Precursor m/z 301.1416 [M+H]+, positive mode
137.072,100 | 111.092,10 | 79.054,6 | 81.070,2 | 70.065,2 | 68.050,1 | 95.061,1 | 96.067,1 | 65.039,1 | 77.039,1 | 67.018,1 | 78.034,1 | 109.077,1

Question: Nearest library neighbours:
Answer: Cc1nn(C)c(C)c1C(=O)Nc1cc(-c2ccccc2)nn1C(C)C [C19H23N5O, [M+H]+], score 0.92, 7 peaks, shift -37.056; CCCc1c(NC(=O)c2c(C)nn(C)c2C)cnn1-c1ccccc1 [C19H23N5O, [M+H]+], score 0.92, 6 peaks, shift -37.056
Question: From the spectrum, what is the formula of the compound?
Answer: C14H16N6O2
Question: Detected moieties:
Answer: amide; furan; pyrazole
Question: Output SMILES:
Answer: Cc1ccc(-c2nnc(NC(=O)c3c(C)nn(C)c3C)[nH]2)o1
Question: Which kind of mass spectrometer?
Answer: Bruker timsTOF Pro 2
Question: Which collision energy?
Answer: 60 eV
Question: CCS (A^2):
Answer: 173.2
